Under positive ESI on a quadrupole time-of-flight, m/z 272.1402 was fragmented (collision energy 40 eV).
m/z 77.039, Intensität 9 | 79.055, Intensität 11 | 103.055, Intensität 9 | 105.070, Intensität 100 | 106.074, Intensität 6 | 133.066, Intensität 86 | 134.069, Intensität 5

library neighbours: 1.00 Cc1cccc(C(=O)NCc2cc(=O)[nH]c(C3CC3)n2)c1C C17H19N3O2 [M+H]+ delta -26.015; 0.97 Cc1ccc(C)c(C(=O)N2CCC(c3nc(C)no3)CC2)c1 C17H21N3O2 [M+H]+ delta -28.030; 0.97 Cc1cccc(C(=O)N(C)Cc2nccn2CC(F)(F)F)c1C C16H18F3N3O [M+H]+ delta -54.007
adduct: [M+H]+
neutral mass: 271.1321
formula: C15H17N3O2
smiles: [nH]1c(CNC(=O)c2c(C)cccc2C)nc(C)cc1=O
